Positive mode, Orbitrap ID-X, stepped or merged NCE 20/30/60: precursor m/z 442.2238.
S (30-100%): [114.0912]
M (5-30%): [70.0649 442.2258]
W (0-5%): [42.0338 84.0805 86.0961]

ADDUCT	[M+H]+
FORMULA	C26H27N5O2
FRAGMENTS	114.0912 C6H12NO+; 84.0805 C5H10N+; 70.0649 C4H8N+
SMILES	c1cnc2cc(OCCN3CCOCC3)ccc2c1-c1c(-c2ccccn2)nn2c1CCC2
